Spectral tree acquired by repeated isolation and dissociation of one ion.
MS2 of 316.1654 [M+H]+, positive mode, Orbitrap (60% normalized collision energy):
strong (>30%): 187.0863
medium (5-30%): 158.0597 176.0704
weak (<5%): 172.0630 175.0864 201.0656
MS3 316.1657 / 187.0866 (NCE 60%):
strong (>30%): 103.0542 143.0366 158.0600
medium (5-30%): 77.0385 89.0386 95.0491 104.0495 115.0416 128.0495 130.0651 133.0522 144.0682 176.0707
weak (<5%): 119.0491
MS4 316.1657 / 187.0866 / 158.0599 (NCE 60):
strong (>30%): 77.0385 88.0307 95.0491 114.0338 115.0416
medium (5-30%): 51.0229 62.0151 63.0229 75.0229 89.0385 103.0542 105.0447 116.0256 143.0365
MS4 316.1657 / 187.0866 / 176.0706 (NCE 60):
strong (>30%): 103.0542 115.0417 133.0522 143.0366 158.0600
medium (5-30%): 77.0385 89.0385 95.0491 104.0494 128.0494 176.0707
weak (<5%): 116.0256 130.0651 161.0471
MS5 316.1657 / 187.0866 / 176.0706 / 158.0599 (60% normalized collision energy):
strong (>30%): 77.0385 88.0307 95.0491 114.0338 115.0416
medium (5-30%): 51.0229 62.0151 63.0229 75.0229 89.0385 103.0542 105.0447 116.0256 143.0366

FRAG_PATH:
C17H22N3O3+, minus C6H11NO2 gives C11H11N2O+, minus CH3N gives C10H8NO+
{"formula": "C17H21N3O3", "smiles": "COc1ccc2ccc(NCC3(C(N)=O)CCOCC3)nc2c1"}
